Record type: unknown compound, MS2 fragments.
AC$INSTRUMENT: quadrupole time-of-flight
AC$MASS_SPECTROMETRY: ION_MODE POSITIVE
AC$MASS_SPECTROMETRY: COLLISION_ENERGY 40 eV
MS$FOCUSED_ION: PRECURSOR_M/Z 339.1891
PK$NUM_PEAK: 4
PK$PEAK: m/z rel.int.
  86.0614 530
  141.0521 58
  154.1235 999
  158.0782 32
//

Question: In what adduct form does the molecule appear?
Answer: [M+H]+
Question: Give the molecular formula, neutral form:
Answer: C18H24F2N2O2
Question: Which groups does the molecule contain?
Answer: amide; tertiary amine; benzene ring; morpholine; aryl fluoride
Question: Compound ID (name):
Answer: 4-cyclopentyl-N-[2-(2,6-difluorophenyl)ethyl]morpholine-3-carboxamide
Question: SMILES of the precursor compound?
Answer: O=C(NCCc1c(F)cccc1F)C1COCCN1C1CCCC1
